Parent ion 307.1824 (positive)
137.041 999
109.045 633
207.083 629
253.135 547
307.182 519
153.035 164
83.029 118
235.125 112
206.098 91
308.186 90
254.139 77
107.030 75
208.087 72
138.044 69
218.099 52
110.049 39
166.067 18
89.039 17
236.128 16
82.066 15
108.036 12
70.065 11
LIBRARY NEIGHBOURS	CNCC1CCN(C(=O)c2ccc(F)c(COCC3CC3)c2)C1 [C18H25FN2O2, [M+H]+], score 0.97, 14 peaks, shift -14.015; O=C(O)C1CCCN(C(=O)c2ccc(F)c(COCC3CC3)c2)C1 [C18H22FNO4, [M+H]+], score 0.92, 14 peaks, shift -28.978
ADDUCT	[M+H]+
FORMULA	C17H23FN2O2
SMILES	NCC1CCN(C(=O)c2ccc(F)c(COCC3CC3)c2)C1
NAME	1-(1-{3-[(cyclopropylmethoxy)methyl]-4-fluorobenzoyl}pyrrolidin-3-yl)methanamine
INSTRUMENT	Bruker timsTOF Pro 2
COLLISION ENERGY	stepped 20/40/60 eV
CCS	181.5
